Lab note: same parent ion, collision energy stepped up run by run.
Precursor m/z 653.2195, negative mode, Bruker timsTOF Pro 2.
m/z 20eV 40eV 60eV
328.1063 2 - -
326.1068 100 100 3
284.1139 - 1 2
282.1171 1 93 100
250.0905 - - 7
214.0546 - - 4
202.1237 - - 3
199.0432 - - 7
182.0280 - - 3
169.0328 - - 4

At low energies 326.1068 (C15H20NO5S-) dominates the spectrum; 282.1171 (C14H20NO3S-) does so at high energies.
Ionization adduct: [2M-H]-. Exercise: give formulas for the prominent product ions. 326.1068 C15H20NO5S-; 282.1171 C14H20NO3S-. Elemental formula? C15H21NO5S. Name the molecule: rac-(3R,4R)-1-(2-methoxy-4,6-dimethylbenzenesulfonyl)-4-methylpyrrolidine-3-carboxylic acid. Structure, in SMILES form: COc1cc(C)cc(C)c1S(=O)(=O)N1CC(C)C(C(=O)O)C1.
